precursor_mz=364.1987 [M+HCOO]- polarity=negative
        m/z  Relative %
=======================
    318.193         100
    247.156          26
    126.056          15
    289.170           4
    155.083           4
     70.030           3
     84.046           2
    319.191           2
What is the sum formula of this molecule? C16H25N5O2. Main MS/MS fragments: 318.193 C16H24N5O2-; 289.170 C15H21N4O2-; 247.156 C13H19N4O-; 155.083 C7H11N2O2-; 126.056 C6H8NO2-. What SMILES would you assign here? Cn1nccc1N1CCCC(NC(=O)C2(C)CCC(=O)NC2)C1. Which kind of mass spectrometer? Bruker timsTOF Pro 2. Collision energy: 40 eV. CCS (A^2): 190.2.
